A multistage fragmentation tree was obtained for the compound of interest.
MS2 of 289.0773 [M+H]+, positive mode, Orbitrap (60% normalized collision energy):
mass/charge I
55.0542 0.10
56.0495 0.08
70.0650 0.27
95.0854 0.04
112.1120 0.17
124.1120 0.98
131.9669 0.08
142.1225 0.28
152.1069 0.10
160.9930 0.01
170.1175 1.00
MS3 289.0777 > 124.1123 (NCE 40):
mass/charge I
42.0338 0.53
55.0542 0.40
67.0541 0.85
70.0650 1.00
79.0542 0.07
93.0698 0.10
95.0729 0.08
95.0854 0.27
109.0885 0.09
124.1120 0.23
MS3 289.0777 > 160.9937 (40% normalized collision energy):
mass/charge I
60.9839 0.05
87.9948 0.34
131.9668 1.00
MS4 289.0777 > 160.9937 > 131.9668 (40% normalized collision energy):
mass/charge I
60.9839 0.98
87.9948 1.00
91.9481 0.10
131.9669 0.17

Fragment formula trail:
C12H18ClN2O2S+ -(C4H4ClNO2S)-> C8H14N+
C12H18ClN2O2S+ -(C7H12O2)-> C5H6ClN2S+ -(CH3N)-> C4H3ClNS+
Assigned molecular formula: C12H17ClN2O2S
Canonical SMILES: C1(CC)(C(=O)O)CCN(Cc2ncc(Cl)s2)CC1
Compound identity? 1-[(5-chloro-1,3-thiazol-2-yl)methyl]-4-ethylpiperidine-4-carboxylic acid
